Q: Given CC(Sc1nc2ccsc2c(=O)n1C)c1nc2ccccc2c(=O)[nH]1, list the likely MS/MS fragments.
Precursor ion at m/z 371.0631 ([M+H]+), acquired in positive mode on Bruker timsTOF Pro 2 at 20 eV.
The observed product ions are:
strong (>30%): 173.072 [C10H9N2O+] 199.000 [C7H7N2OS2+] 371.064 [C17H15N4O2S2+]
medium (5-30%): 167.027 [C7H7N2OS+] 193.044 [C9H9N2OS+] 205.044 [C10H9N2OS+]
weak (<5%): 179.027 200.996 314.042 340.023 [C16H10N3O2S2+]
Collision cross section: 183.0
